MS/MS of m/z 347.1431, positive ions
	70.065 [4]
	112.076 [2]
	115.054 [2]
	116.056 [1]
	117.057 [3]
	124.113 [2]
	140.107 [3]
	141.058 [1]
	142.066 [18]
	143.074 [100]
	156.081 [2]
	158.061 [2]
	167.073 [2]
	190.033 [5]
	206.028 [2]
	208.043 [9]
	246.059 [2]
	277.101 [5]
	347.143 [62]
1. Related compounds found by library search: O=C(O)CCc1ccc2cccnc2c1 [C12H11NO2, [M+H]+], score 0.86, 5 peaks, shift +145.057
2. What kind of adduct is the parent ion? [M+H]+
3. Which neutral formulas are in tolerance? C18H22N2O3S (+2.1 ppm), C17H24ClFO4 (+3.2 ppm), C16H19FN6S (-5.1 ppm); 79 CHNOPSFCl formulas within 10 ppm
4. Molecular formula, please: C18H22N2O3S
5. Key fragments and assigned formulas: 277.101 C14H17N2O2S+, 208.043 C10H10NO2S+, 190.033 C10H8NOS+, 143.074 C10H9N+, 142.066 C10H8N+
6. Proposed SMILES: Cc1ccc(S(=O)(=O)N(CC2CCOC2)C2CC2)c2cccnc12
7. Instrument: Bruker timsTOF Pro 2
8. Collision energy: stepped 20/40/60 eV
9. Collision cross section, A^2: 176.9
